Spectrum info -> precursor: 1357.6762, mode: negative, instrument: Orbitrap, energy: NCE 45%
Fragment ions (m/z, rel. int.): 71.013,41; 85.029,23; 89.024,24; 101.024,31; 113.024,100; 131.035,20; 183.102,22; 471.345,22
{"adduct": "[M-H]-", "formula": "C67H106O28", "precursor_ion": "C67H105O28-", "diagnostic_ions": "113.024 = hexuronic-acid or hexose ring fragment", "rdbe": "15", "class": "Prenol lipids / Terpene glycosides", "smiles": "C=CC(C)(O)CCC=C(C)C(=O)OC1CC2(C(=O)O)CCC3(C)C(=CCC4C5(C)CCC(OC6OC(COC7OCC(O)C(O)C7O)C(O)C(OC7OCC(O)C(O)C7O)C6OC6OC(CO)C(O)C(O)C6OC6OCC(O)C(O)C6O)C(C)(C)C5CCC43C)C2CC1(C)C"}
